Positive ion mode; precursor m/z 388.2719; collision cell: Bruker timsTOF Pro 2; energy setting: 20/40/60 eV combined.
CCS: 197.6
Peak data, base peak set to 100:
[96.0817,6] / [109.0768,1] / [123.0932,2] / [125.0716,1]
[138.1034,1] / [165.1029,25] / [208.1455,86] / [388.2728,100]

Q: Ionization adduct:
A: [M+H]+
Q: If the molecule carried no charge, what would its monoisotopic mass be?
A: 387.2634
Q: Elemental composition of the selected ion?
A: C21H34N5O2+
Q: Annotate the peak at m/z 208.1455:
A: C11H18N3O+
Q: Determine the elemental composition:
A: C21H33N5O2
Q: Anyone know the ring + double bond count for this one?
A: 8
Q: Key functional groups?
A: tertiary amine; piperidine; pyrazole
Q: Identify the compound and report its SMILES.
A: CCn1nccc1C1OCCCC1CN1CCC(c2noc(C(C)C)n2)CC1
